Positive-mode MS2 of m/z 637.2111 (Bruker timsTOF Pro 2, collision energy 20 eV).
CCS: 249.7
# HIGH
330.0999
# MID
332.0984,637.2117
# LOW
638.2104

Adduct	[2M+Na]+
Formula	C13H17N5O2S
